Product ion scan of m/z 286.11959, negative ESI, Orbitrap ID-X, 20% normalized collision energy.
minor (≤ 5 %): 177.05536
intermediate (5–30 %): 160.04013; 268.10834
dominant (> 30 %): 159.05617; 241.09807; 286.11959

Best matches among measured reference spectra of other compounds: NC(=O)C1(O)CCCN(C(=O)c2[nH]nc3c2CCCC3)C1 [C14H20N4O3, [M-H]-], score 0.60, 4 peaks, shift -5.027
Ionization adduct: [M-H]-
Which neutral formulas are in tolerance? C15H17N3O3 (-0.4 ppm), C9H18N7O2P (+3.2 ppm), C9H23Cl2N5O (-3.8 ppm); 14 CHNOPSFCl formulas within 5 ppm
Best-fit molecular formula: C15H17N3O3
Proposed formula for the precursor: C15H16N3O3-
Structure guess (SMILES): c1c[nH]c2c(C(=O)N3CCC(O)(C(N)=O)CC3)cccc12
What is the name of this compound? 4-hydroxy-1-(1H-indole-7-carbonyl)piperidine-4-carboxamide
